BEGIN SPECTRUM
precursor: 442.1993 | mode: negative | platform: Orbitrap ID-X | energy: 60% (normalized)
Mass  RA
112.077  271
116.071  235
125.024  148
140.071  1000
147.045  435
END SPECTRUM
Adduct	[M+Cl]-
Formula	C22H33NO6
Name	Berkedrimane B
Smiles	CC(=O)NC(C(=O)OC1CCC(C)(C)C2CC=C3C(=O)OCC3(O)C12C)C(C)C
